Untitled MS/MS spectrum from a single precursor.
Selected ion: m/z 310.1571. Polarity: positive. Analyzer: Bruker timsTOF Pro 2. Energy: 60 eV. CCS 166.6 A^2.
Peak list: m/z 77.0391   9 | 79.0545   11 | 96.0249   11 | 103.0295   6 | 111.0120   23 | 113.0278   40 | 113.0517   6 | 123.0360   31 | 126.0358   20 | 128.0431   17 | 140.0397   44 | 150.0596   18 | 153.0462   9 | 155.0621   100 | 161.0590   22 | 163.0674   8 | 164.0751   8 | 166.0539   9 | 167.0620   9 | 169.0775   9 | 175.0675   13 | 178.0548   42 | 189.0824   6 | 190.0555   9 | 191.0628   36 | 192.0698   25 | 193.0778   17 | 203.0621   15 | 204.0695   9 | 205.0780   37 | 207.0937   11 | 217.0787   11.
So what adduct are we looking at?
[M+H]+
What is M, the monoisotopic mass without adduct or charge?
309.1489
Ion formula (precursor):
C15H21FN3O3+
Assigned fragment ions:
178.0548 C9H7FN2O+, 155.0621 C7H8FN2O+, 140.0397 C6H5FN2O+
Formula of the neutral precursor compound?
C15H20FN3O3
Which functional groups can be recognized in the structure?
amide; methoxy; pyridine; pyrrolidine; aryl fluoride
Compound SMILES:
CNC(=O)C12CCOCC1CN(c1nc(OC)ccc1F)C2
